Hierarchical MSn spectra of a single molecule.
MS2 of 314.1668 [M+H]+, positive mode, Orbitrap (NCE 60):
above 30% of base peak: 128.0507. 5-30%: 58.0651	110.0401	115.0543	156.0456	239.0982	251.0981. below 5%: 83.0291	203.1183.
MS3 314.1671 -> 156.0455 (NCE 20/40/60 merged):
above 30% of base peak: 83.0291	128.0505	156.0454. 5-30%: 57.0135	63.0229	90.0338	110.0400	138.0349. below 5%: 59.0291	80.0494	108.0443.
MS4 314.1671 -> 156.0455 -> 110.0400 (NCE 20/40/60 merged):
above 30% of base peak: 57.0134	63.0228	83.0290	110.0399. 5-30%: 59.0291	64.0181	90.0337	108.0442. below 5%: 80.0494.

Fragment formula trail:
C18H21FN3O+ -(C8H15FN2)-> C10H6NO+
1. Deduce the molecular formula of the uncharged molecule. C18H20FN3O
2. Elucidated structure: CCN1CCc2c(cccc2NC(=O)c2ccc(F)c(C)n2)C1
